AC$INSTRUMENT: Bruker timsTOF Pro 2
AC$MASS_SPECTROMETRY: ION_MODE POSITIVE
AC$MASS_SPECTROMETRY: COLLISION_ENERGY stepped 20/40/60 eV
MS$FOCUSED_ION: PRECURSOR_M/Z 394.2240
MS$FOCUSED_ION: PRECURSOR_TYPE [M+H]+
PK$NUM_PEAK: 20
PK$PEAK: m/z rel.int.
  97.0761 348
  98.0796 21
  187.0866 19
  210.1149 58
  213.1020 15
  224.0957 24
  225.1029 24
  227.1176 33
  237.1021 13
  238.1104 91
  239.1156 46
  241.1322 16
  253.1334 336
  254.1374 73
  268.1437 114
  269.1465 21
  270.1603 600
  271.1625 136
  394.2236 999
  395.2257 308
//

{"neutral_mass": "393.2165", "precursor_ion": "C22H28N5O2+", "fragments": "270.1603 C16H20N3O+; 253.1334 C16H17N2O+; 97.0761 C5H9N2+", "formula": "C22H27N5O2", "rdbe": "12", "groups": "amide, methoxy, primary amine, nitrile, benzene ring, piperidine, pyrimidine", "smiles": "COc1ccc(-c2ccnc(C3CCN(C(=O)C(N)CCCC#N)CC3)n2)cc1", "name": "5-amino-6-{4-[4-(4-methoxyphenyl)pyrimidin-2-yl]piperidin-1-yl}-6-oxohexanenitrile"}
